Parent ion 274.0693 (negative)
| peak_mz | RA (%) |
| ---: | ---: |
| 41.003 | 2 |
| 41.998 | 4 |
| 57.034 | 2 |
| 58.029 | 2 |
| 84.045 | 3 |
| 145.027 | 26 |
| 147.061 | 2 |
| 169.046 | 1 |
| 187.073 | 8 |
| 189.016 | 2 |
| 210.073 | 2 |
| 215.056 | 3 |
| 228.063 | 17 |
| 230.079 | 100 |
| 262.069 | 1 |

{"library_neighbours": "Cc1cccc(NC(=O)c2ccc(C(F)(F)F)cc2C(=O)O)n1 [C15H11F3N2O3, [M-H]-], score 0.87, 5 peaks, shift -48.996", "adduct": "[M-H]-", "candidate_formulas": "C12H12F3NO3 (-1.3 ppm), C10H17N3O2S2 (+1.3 ppm), C7H18NO8P (-1.6 ppm), C6H13F3N5O2P (+2.5 ppm), C9H13N3O7 (+4.5 ppm); 16 CHNOPSFCl formulas within 5 ppm", "formula": "C12H12F3NO3", "fragments": "230.079 C11H11F3NO-; 228.063 C11H9F3NO-; 145.027 C7H4F3-", "groups": "carboxylic acid; amide; benzene ring; trifluoromethyl", "smiles": "c1(C(F)(F)F)cccc(C(C)(NC(C)=O)C(=O)O)c1", "instrument": "Orbitrap ID-X", "collision_energy": "NCE 15/20/60 merged"}
